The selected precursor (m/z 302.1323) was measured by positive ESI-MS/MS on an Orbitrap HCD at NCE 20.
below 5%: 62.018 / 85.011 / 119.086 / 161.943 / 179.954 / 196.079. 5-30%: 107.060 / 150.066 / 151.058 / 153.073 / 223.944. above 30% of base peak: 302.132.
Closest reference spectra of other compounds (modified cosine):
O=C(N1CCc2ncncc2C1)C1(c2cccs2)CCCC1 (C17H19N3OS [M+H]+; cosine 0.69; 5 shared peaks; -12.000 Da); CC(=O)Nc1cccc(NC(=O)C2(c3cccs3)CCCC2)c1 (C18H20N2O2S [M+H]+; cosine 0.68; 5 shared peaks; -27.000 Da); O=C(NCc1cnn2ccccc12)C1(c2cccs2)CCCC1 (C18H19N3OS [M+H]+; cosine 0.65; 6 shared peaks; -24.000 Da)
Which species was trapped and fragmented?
[M+H]+
Formula:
C16H19N3OS
Predicted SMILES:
O=C(NCCc1cncnc1)C1(c2cccs2)CCCC1
